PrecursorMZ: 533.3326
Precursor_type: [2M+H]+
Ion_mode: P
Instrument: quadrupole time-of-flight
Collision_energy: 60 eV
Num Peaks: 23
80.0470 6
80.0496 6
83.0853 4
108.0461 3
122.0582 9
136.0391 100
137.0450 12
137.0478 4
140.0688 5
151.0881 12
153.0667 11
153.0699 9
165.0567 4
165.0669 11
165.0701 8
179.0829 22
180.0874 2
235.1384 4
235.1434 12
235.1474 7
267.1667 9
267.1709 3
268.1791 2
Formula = C14H22N2O3
Groups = amide, methoxy, pyridine
Smiles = COC(CNC(=O)c1ccn(C)c(=O)c1)C(C)(C)C
